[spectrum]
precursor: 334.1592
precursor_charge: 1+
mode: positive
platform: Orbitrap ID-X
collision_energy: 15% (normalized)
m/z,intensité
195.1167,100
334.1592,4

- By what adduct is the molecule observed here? [M+H]+
- Composition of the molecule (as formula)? C22H20FNO
- Exam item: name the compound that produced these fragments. N-[(2,5-dimethylphenyl)(phenyl)methyl]-4-fluorobenzamide
- Structure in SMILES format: Cc1ccc(C)c(C(NC(=O)c2ccc(F)cc2)c2ccccc2)c1
